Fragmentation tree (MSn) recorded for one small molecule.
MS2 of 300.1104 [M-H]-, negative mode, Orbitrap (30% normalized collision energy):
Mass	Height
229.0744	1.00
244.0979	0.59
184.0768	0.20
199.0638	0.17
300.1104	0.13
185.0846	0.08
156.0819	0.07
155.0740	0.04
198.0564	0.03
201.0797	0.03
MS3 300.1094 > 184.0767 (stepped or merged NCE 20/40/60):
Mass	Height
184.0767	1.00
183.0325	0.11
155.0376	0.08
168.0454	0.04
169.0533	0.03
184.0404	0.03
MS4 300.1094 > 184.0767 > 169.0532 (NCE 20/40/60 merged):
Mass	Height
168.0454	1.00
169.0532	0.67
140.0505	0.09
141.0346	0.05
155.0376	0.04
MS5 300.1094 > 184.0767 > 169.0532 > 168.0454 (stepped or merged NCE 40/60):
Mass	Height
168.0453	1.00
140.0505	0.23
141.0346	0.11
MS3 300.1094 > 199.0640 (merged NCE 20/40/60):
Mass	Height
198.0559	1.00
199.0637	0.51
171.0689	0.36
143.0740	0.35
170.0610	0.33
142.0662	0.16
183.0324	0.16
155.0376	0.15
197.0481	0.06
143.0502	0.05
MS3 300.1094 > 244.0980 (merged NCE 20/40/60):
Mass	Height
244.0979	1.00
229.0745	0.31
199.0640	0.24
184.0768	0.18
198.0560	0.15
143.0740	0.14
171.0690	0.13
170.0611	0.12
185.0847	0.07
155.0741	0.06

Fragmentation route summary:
C14H14N5O3- -(C2H4N4O2)-> C12H10NO- -(CH3)-> C11H7NO- -(H)-> C11H6NO-
C14H14N5O3- -(C2H5N4O)-> C12H9NO2-
{"formula": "C14H15N5O3", "name": "methyl 7-(3-methoxyphenyl)-5-methyl-4,7-dihydrotetrazolo[1,5-a]pyrimidine-6-carboxylate", "smiles": "COC(=O)C1=C(C)Nc2nnnn2C1c1cccc(OC)c1"}
